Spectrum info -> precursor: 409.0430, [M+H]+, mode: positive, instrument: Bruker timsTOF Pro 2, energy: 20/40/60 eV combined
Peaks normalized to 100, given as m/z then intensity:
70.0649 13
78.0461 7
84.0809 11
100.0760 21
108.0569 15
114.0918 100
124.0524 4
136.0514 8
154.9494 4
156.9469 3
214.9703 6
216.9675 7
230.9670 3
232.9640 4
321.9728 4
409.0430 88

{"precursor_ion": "C14H22BrN2O5S+", "fragments": "214.9703 C8H8BrO2+, 136.0514 C8H8O2+, 114.0918 C6H12NO+, 108.0569 C7H8O+, 100.0760 C5H10NO+, 84.0809 C5H10N+, 78.0461 C6H6+, 70.0649 C4H8N+", "formula": "C14H21BrN2O5S", "rdbe": "5", "groups": "methoxy, tertiary amine, sulfonamide, benzene ring, morpholine, aryl bromide", "smiles": "COc1cc(S(=O)(=O)NCCN2CCOCC2)c(OC)cc1Br"}
